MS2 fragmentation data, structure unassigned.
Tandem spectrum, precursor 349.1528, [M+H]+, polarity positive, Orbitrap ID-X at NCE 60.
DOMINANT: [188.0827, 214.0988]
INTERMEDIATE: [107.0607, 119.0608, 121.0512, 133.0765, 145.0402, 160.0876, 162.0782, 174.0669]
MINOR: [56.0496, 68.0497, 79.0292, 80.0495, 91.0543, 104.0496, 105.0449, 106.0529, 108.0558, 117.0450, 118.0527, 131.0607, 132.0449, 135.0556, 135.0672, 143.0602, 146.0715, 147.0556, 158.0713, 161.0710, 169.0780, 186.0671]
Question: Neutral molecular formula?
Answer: C17H16N8O
Question: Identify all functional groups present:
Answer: aniline nitrogen, piperazine, furan
Question: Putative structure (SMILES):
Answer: c1coc(-c2ccc(N3CCN(c4ccc5nncn5n4)CC3)nn2)c1
